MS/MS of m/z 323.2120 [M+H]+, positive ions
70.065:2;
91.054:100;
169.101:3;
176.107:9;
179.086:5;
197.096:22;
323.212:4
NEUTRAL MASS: 322.2045
FORMULA: C21H26N2O
FRAGMENTS: 197.096 C14H13O+; 179.086 C14H11+; 91.054 C7H7+
SMILES: c1ccc(COc2ccccc2CNC2CN3CCC2CC3)cc1
INSTRUMENT: Orbitrap ID-X
COLLISION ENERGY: NCE 45%
